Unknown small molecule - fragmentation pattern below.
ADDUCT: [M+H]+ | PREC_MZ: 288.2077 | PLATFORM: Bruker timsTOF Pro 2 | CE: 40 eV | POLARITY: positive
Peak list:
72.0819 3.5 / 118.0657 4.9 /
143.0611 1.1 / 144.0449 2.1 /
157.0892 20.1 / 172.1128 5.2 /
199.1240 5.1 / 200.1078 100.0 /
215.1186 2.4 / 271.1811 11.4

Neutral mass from [M+H]+: 288.2077 - 1.0073 = 287.2004 Da.
Exam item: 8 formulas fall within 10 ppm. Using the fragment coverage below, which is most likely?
C17H25N3O +2.3 ppm, 98%
C7H23F2N9O +3.7 ppm, 73%
C12H25F4N3 +6.8 ppm, 0%
C10H22FN9 +7.7 ppm, 19%
The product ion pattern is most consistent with C17H25N3O (mass error +2.3 ppm, RDBE 7).
Observed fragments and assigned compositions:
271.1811 C17H23N2O+, loss of ammonia (H3N)
200.1078 C13H14NO+, loss of C4H12N2
199.1240 C13H15N2+, loss of C4H11NO
172.1128 C12H14N+, loss of C5H12N2O
157.0892 C11H11N+, loss of C6H15N2O
Which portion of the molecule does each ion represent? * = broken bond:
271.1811 *CC(C)(C)NC(=O)c1cc2cc(C(C)(C)C)ccc2[nH]1
200.1078 *C(=O)c1cc2cc(C(C)(C)C)ccc2[nH]1
172.1128 *c1cc2cc(C(C)(C)C)ccc2[nH]1
The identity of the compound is CC(C)(CN)NC(=O)c1cc2cc(C(C)(C)C)ccc2[nH]1, formula C17H25N3O.
